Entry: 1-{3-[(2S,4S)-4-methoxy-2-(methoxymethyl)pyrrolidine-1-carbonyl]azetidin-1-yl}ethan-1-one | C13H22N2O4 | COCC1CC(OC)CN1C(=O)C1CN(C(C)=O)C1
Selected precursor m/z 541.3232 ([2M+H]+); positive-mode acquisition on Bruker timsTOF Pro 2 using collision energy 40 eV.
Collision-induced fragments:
1) ion at 86.0581, 6 (C4H8NO+)
2) ion at 114.0916, 7 (C6H12NO+)
3) ion at 126.0925, 6 (C7H12NO+)
4) ion at 158.1176, 100 (C8H16NO2+)
5) ion at 168.1033, 7 (C9H14NO2+)
6) ion at 200.1298, 10 (C10H18NO3+)
7) ion at 230.1388, 14
8) ion at 271.1648, 12 (C13H23N2O4+)
Ion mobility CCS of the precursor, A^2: 245.0
